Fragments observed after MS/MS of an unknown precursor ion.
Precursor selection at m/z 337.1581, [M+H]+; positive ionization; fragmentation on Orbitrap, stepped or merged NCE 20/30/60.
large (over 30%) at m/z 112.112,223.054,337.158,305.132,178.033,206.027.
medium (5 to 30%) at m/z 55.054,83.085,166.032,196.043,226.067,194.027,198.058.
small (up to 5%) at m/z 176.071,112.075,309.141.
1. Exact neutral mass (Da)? 336.1508
2. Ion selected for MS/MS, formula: C17H25N2O3S+
3. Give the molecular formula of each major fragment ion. 305.132 C16H21N2O2S+, 223.054 C10H11N2O2S+, 112.112 C7H14N+
4. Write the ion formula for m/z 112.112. C7H14N+
5. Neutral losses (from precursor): CH4O (methanol) to 305.132
6. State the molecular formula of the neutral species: C17H24N2O3S
7. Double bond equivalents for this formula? 7
8. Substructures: ester; amide; methoxy; secondary amine; thiophene
9. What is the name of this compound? methyl 2-{[(cyclohexylamino)acetyl]amino}-5,6-dihydro-4H-cyclopenta[b]thiophene-3-carboxylate
10. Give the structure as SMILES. COC(=O)c1c(NC(=O)CNC2CCCCC2)sc2c1CCC2
